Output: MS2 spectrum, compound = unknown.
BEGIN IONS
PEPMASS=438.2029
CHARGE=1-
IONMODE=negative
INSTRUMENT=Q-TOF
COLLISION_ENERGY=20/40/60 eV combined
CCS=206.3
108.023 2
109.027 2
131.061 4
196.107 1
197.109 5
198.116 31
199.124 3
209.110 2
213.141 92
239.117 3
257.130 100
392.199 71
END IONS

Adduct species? [M+HCOO]-. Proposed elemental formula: C23H27N3O3. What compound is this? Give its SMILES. O=C(Cn1c(C2CCCCC2)nc2ccccc21)N1CCOCC1c1ccco1.
